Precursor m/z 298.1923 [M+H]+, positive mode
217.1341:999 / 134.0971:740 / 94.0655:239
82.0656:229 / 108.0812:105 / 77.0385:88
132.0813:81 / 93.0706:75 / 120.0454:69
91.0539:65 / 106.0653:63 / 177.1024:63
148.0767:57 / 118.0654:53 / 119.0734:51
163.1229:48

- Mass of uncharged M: 297.1841
- Possible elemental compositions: C18H23N3O (+3.1 ppm), C14H29ClFNO2 (-6.9 ppm), C15H27N3OS (-8.3 ppm); 14 CHNOPSFCl formulas within 10 ppm
- What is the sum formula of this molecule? C18H23N3O
- Assign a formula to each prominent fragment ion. 217.1341 C13H17N2O+, 134.0971 C9H12N+, 132.0813 C9H10N+, 108.0812 C7H10N+, 94.0655 C6H8N+, 93.0706 C7H9+, 82.0656 C5H8N+, 77.0385 C6H5+
- Key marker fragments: 77.0385 = phenyl
- Inferred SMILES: Cn1cccc1C1CCCN1CCC(=O)Nc1ccccc1
- Which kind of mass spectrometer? Bruker timsTOF Pro 2
- Energy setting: stepped 20/40/60 eV
- CCS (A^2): 173.1
